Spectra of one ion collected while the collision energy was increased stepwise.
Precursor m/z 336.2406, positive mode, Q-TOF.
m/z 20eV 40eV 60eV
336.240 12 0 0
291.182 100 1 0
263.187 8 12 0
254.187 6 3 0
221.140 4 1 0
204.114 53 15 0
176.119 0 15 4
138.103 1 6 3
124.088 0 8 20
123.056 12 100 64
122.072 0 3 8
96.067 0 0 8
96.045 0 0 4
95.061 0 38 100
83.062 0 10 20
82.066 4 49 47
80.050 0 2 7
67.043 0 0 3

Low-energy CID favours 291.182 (C15H23N4O2+), whereas high-energy CID favours 95.061 (C5H7N2+).
adduct	[M+H]+
fragments	291.182 C15H23N4O2+, 263.187 C14H23N4O+, 204.114 C11H14N3O+, 176.119 C10H14N3+, 124.088 C6H10N3+, 123.056 C6H7N2O+, 95.061 C5H7N2+, 83.062 C4H7N2+
formula	C17H29N5O2
name	N-{1-[2-(dimethylamino)-2-(1-methyl-1H-imidazol-5-yl)acetyl]piperidin-4-yl}-2-methylpropanamide
smiles	CC(C)C(=O)NC1CCN(C(=O)C(c2cncn2C)N(C)C)CC1
